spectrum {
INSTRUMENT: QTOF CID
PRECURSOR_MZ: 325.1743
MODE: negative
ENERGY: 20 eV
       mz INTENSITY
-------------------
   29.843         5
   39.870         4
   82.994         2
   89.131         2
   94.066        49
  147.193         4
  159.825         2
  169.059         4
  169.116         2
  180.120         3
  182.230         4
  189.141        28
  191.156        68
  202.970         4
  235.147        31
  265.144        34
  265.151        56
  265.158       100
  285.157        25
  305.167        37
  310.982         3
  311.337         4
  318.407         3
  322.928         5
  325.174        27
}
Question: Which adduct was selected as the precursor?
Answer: [M-H]-
Question: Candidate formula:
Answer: C14H25F3N2O3
Question: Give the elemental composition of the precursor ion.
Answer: C14H24F3N2O3-
Question: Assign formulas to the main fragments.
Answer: 265.151 C12H20F3N2O-, 191.156 C12H19N2-, 94.066 C6H8N-
Question: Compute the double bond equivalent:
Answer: 2
Question: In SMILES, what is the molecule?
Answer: CC(C)(C)CC(CO)NC(=O)C1COCCN1CC(F)(F)F
